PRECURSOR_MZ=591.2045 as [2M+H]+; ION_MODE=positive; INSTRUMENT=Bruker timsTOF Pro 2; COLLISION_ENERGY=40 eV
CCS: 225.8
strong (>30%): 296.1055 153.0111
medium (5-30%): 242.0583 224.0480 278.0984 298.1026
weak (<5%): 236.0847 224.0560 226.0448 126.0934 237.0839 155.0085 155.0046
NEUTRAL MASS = 295.0975
FORMULA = C15H18ClNO3
SMILES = Cc1cccc(C(=O)N(CCC(=O)O)CC2CC2)c1Cl
